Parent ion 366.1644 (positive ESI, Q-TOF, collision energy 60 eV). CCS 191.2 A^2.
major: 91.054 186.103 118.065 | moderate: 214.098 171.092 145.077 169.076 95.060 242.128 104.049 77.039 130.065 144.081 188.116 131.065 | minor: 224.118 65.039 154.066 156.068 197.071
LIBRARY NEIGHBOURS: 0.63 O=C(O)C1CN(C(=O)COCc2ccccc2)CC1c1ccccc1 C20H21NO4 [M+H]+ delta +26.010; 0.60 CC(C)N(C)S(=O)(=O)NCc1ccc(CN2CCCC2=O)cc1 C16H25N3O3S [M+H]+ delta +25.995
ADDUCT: [M+H]+
FORMULA: C21H23N3OS
FRAGMENTS: 214.098 C12H12N3O+; 186.103 C11H12N3+; 171.092 C11H11N2+; 169.076 C11H9N2+; 91.054 C7H7+
DIAGNOSTIC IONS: 91.054 = benzyl/tropylium, 77.039 = phenyl
SMILES: Cc1nn(-c2ccccc2)c(C)c1NC(=O)CCSCc1ccccc1
